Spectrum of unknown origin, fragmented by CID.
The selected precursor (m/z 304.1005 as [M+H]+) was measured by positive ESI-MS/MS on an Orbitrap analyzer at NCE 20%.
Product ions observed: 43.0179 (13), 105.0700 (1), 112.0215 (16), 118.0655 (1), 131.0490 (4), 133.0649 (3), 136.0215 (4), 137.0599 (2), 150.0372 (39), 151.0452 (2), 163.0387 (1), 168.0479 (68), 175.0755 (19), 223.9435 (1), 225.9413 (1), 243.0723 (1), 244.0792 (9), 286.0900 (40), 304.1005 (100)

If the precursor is [M+H]+, then M = 304.1005 - 1.0073 = 303.0932 Da.
Exam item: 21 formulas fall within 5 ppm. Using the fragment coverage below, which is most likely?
C7H19FN5O3PS +0.7 ppm, 98%
C16H17NO3S +1.0 ppm, 99%
C9H17N7OS2 -1.2 ppm, 85%
C13H18FNO4S -2.8 ppm, 77%
C10H18N5O2PS +4.4 ppm, 81%
Equal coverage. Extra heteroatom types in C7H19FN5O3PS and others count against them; C16H17NO3S stands (+1.0 ppm, RDBE 9).
Which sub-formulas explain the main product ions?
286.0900 C16H16NO2S+, loss of water (H2O)
244.0792 C14H14NOS+, loss of C2H4O2
175.0755 C11H11O2+, loss of C5H7NOS
168.0479 C8H10NOS+, loss of C8H8O2
150.0372 C8H8NS+, loss of C8H10O3
112.0215 C5H6NS+, loss of C11H12O3
43.0179 C2H3O+, loss of C14H15NO2S
The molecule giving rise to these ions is c1cc(OCC(O)CSc2ccccn2)ccc1C(C)=O (C16H17NO3S).
